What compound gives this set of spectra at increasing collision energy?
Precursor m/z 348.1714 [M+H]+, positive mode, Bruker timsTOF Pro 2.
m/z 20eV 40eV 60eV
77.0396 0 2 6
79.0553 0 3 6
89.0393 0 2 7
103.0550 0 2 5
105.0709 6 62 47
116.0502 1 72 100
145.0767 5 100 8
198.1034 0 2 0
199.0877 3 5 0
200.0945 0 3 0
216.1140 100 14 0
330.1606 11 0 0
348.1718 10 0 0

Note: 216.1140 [C12H14N3O+] is the top peak at low CE, replaced by 116.0502 [C8H6N+] once the energy is high.
Question: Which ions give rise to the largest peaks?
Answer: 330.1606 C21H20N3O+, 216.1140 C12H14N3O+, 145.0767 C9H9N2+, 116.0502 C8H6N+, 105.0709 C8H9+
Question: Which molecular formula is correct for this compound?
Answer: C21H21N3O2
Question: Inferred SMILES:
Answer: Cc1ccccc1CC(=O)NC1CCN(Cc2ccc(C#N)cc2)C1=O
